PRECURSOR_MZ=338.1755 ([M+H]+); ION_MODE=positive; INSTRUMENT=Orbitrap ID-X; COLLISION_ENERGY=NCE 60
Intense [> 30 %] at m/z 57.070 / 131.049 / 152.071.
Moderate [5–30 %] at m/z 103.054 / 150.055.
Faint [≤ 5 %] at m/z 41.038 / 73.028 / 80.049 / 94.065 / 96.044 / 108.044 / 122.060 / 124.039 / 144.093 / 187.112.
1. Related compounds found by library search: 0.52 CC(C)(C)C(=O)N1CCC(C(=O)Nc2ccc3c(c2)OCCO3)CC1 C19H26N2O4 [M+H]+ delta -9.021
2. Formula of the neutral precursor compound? C21H23NO3
3. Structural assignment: CC(C)(C)c1ccc(C=CC(=O)Nc2ccc3c(c2)OCCO3)cc1
4. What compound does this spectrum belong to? 3-(4-tert-butylphenyl)-N-(2,3-dihydro-1,4-benzodioxin-6-yl)prop-2-enamide
